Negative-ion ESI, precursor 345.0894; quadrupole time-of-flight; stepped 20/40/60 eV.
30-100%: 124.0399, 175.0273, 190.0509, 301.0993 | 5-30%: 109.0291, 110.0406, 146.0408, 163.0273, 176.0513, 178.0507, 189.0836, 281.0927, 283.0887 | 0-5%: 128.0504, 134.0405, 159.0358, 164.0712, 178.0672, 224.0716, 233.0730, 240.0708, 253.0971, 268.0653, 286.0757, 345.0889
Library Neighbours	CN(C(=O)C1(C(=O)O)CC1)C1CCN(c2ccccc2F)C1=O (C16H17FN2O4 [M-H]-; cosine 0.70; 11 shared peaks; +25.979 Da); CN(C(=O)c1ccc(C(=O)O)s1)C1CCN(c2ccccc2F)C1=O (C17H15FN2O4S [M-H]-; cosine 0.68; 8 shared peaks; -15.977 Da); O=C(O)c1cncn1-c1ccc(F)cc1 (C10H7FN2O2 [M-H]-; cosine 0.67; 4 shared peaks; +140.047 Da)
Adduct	[M-H]-
Formula	C17H15FN2O5
Neutral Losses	CO2 (carbon dioxide) to 301.0993
Groups	carboxylic acid, amide, lactam, benzene ring, furan, aryl fluoride
Smiles	CN(C(=O)c1ccc(C(=O)O)o1)C1CCN(c2ccccc2F)C1=O
